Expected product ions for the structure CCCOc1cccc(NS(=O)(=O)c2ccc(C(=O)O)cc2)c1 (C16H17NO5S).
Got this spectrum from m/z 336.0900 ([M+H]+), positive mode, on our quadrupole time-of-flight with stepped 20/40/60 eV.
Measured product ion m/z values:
mass | Relative intensity | Ion
:-: | :-: | :-:
80.0497 | 0.204 | C5H6N+
81.0336 | 0.217 | 
108.0450 | 0.225 | C6H6NO+
109.0526 | 1.000 | C6H7NO+
150.0915 | 0.088 | C9H12NO+
151.0996 | 0.102 | C9H13NO+
294.0429 | 0.336 | C13H12NO5S+
336.0902 | 0.240 | C16H18NO5S+
